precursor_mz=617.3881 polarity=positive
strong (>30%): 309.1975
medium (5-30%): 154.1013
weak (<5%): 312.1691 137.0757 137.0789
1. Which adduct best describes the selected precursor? [2M+H]+
2. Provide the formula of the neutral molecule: C17H25FN2O2
3. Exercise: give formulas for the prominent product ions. 309.1975 C17H26FN2O2+, 154.1013 C9H13FN+
4. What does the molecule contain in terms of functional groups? urea; benzene ring; aryl fluoride
5. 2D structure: Cc1cc(CNC(=O)NC(C)C2CCOCC2)cc(C)c1F
6. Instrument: Bruker timsTOF Pro 2
7. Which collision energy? 20 eV
8. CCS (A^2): 250.0
